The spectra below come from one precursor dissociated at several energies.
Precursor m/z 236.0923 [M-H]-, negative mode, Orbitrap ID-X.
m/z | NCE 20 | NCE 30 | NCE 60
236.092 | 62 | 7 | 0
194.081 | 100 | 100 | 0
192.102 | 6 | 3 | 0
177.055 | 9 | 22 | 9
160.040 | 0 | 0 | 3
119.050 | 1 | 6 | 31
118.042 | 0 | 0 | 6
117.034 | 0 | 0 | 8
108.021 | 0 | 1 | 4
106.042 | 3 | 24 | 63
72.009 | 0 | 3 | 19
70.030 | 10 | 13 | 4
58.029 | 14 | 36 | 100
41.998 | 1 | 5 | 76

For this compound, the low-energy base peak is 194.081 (C10H12NO3-) and the high-energy base peak is 58.029 (C2H4NO-).
Fragments: 194.081 C10H12NO3-; 177.055 C10H9O3-; 119.050 C8H7O-; 106.042 C7H6O-; 72.009 C2H2NO2-; 70.030 C3H4NO-; 58.029 C2H4NO-; 41.998 CNO-
Formula: C12H15NO4
Name: 2-acetamido-3-(4-methoxyphenyl)propanoic Acid
Smiles: c1(OC)ccc(CC(NC(C)=O)C(=O)O)cc1
